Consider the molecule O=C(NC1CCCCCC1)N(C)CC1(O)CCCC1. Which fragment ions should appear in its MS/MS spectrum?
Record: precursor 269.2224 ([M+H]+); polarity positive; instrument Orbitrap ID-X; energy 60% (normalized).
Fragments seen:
	(44.0493, 50) C2H6N+
	(55.0540, 26) C4H7+
	(70.0648, 9) C4H8N+
	(79.0539, 13) C6H7+
	(81.0695, 74) C6H9+
	(97.1009, 3) C7H13+
	(112.1117, 100) C7H14N+
